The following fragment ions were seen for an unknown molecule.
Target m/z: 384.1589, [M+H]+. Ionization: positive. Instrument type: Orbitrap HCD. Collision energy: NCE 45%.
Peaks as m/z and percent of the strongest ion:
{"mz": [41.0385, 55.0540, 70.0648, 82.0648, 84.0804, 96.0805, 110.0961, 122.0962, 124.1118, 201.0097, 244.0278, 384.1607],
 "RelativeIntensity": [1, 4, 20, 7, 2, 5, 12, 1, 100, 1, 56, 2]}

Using [M+H]+, the arithmetic 384.1589 - 1.0073 gives 383.1516 Da for M.
Taking C17H25N3O5S from the 49 candidates at 5 ppm (+0.3 ppm error, RDBE 7).
Going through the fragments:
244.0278 C9H10NO5S+, loss of C8H16N2
124.1118 C8H14N+, loss of C9H12N2O5S
110.0961 C7H12N+, loss of C10H14N2O5S
82.0648 C5H8N+, loss of C12H18N2O5S
70.0648 C4H8N+, loss of C13H18N2O5S; pyrrolinium (proline/pyrrolidine immonium)
Rough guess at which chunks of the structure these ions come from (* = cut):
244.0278 *C(=O)c1cc(S(N)(=O)=O)cc(OC)c1OC
124.1118 *CC1CCCN1CC=C
110.0961 *C1CCCN1CC=C
Hit: Veralipride, C17H25N3O5S, C=CCN1CCCC1CNC(=O)c1cc(S(N)(=O)=O)cc(OC)c1OC
So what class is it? Benzene and substituted derivatives / Benzenesulfonamides
